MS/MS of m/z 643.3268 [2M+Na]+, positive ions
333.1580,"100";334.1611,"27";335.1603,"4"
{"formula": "C19H22N2O2", "fragments": "333.1580 C19H22N2NaO2+", "instrument": "Bruker timsTOF Pro 2", "collision_energy": "40 eV", "ccs": "252.4"}
